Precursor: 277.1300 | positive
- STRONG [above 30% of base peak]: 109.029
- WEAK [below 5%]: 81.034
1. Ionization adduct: [M+H]+
2. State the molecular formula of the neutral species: C13H16N4O3
3. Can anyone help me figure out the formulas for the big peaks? 109.029 C6H5O2+; 81.034 C5H5O+
4. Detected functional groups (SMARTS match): amide, morpholine, furan
5. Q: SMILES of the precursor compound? Cc1cocc1C(=O)N1CCOC(Cn2ccnn2)C1
6. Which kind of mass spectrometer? Bruker timsTOF Pro 2
7. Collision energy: 60 eV
8. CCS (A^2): 160.7
